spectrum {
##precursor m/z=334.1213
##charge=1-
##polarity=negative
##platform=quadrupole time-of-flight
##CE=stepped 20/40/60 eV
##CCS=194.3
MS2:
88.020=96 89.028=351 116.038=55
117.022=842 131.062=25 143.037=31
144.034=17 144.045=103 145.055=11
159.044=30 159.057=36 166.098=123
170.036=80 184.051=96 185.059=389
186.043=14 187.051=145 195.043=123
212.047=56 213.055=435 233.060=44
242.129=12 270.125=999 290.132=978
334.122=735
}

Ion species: [M-H]-
Formula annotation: C16H18FN3O4
Structure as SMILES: CC(NC(=O)c1ccc(C(=O)O)cc1F)c1nc(C(C)(C)C)no1
